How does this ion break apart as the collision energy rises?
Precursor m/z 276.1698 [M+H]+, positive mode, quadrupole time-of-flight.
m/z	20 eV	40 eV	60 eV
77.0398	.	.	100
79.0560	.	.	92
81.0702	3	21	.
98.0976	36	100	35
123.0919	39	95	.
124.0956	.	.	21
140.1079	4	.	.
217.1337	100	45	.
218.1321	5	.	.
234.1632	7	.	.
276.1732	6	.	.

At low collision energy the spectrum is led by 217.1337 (C13H17N2O+); at high energy, 77.0398 (C6H5+) takes over.
Write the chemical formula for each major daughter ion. 217.1337 C13H17N2O+, 123.0919 C7H11N2+, 98.0976 C6H12N+, 81.0702 C6H9+, 79.0560 C6H7+, 77.0398 C6H5+. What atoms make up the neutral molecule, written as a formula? C15H21N3O2. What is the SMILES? CC(=O)NC1(c2noc(C3CC=CC3)n2)CCCCC1. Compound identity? N-{1-[5-(cyclopent-3-en-1-yl)-1,2,4-oxadiazol-3-yl]cyclohexyl}acetamide.
